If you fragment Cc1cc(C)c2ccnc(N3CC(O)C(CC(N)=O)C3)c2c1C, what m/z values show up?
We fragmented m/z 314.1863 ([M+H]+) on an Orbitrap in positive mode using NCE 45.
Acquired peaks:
**>30%** 170.0966 187.1231 211.1231 237.1389
**5-30%** 70.0648 84.0443 110.0600 199.1230 213.1386 229.1338 251.1545 279.1495 314.1867
**<5%** 185.1076 296.1763 297.1598
